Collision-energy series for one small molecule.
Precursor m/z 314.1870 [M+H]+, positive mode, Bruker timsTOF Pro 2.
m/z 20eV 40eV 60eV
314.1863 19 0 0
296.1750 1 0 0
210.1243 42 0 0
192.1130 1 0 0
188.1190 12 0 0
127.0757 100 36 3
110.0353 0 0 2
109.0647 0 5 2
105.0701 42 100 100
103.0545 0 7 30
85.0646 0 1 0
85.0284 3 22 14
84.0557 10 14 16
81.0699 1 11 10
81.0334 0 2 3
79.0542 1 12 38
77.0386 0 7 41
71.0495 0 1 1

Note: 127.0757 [C7H11O2+] is the top peak at low CE, replaced by 105.0701 [C8H9+] once the energy is high.
FRAGMENTS: 210.1243 C10H16N3O2+; 188.1190 C11H14N3+; 127.0757 C7H11O2+; 105.0701 C8H9+; 103.0545 C8H7+; 85.0284 C4H5O2+; 84.0557 C3H6N3+; 81.0699 C6H9+
FORMULA: C18H23N3O2
NAME: 3-(oxolan-2-yl)-N-[1-(1-phenylethyl)-1H-pyrazol-3-yl]propanamide
SMILES: CC(c1ccccc1)n1ccc(NC(=O)CCC2CCCO2)n1
